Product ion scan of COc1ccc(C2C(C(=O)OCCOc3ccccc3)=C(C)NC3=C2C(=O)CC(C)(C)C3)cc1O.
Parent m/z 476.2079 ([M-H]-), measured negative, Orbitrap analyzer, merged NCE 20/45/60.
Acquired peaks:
strong (>30%): 93.0340 [C6H5O-]
medium (5-30%): 476.2075 [C28H30NO6-] 338.1393 [C20H20NO4-] 322.1076 [C19H16NO4-]
weak (<5%): 382.1652 [C22H24NO5-] 337.1313 [C20H19NO4-] 323.1155 [C19H17NO4-] 281.1053 [C17H15NO3-]
